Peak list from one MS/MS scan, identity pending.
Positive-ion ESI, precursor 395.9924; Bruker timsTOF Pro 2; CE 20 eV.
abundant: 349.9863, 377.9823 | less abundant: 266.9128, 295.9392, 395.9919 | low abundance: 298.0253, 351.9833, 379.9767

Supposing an [M+H]+ ion, M works out to 395.9924 - 1.0073 = 394.9851 Da.
The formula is C13H15BrFNO5S (+3.3 ppm, RDBE 6).
Candidate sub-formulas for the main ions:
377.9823 C13H14BrFNO4S+, loss of water (H2O)
349.9863 C12H14BrFNO3S+, loss of formic acid (or H2O + CO) (CH2O2)
295.9392 C8H8BrFNO3S+, loss of C5H8O2
266.9128 C7H5BrFO3S+, loss of C6H11NO2
Substructure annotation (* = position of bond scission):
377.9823 *C(=O)C1CCCN(S(=O)(=O)c2cc(F)c(Br)cc2OC)C1
349.9863 *C1CCCN(S(=O)(=O)c2cc(F)c(Br)cc2OC)C1
266.9128 *S(=O)(=O)c1cc(F)c(Br)cc1OC
Output: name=1-(4-bromo-5-fluoro-2-methoxybenzenesulfonyl)piperidine-3-carboxylic acid; formula=C13H15BrFNO5S; smiles=COc1cc(Br)c(F)cc1S(=O)(=O)N1CCCC(C(=O)O)C1
